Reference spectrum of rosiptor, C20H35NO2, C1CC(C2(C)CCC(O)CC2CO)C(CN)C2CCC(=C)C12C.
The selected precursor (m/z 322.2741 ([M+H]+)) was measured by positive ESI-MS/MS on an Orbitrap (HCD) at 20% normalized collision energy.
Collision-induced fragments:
(322.2740 1.00) C20H36NO2+, (304.2637 0.76) C20H34NO+, (95.0854 0.08) C7H11+, (107.0855 0.06) C8H11+, (163.1482 0.05) C12H19+, (161.1325 0.05) C12H17+, (286.2532 0.05) C20H32N+, (149.1325 0.04) C11H17+, (147.1168 0.04) C11H15+, (109.1012 0.04) C8H13+, (121.1011 0.04) C9H13+, (81.0698 0.04) C6H9+
